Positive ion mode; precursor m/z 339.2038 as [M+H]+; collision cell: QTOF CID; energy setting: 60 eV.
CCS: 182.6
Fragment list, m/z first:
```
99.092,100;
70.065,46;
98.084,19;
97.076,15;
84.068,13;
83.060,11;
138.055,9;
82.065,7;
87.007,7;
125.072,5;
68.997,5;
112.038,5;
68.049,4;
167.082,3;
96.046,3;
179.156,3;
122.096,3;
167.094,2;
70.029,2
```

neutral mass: 338.1954
fragments: 99.092 C5H11N2+; 98.084 C5H10N2+; 97.076 C5H9N2+; 84.068 C4H8N2+; 70.065 C4H8N+
formula: C16H26N4O4
name: 2-{4-[(5-ethyl-1,2,4-oxadiazol-3-yl)methyl]piperazine-1-carbonyl}-3,3-dimethylbutanoic acid
smiles: CCc1nc(CN2CCN(C(=O)C(C(=O)O)C(C)(C)C)CC2)no1
